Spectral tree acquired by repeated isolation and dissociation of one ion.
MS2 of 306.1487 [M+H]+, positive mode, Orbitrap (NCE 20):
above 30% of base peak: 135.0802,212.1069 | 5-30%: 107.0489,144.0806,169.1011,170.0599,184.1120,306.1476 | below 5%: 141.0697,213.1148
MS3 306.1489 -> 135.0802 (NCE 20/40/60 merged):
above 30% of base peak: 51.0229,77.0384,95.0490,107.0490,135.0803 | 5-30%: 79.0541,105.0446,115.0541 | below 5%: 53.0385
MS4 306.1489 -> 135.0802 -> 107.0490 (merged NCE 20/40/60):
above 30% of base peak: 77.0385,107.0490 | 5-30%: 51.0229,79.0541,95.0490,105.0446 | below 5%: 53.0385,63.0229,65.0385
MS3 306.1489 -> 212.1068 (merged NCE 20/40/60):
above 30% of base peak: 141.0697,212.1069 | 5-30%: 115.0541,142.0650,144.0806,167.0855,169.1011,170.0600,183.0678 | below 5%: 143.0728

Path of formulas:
C20H20NO2+ -(C11H9NO)-> C9H11O+ -(C2H4)-> C7H7O+
C20H20NO2+ -(C6H6O)-> C14H14NO+
1. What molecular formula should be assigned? C20H19NO2
2. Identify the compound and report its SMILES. CCC(Oc1ccccc1)C(=O)Nc1cccc2ccccc12
3. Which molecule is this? N-(1-naphthyl)-2-phenoxybutanamide
